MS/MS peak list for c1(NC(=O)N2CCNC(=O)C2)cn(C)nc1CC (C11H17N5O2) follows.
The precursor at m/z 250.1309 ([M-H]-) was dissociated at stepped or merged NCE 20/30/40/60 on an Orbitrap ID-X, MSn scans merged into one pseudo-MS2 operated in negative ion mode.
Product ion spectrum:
BIG PEAKS, above 30% of base peak: 99.0561 / 41.9982 / 250.1305 / 70.0296. MID-SIZE PEAKS, 5-30%: 124.0874 / 97.0406 / 95.0245. SMALL PEAKS, below 5%: 67.0296 / 69.0458.
